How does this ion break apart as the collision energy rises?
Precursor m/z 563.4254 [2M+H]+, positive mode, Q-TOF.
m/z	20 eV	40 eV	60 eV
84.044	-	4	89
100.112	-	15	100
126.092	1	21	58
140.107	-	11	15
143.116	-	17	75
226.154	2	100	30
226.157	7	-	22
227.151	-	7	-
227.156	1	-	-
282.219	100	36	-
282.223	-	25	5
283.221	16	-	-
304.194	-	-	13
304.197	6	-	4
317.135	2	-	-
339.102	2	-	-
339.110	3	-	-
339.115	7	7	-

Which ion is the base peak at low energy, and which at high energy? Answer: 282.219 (C15H28N3O2+) and 100.112 (C6H14N+), respectively.
Which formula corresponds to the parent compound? C15H27N3O2
What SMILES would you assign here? C=C(C)CN(CC)C(=O)NC1CC(=O)N(C(C)(C)C)C1
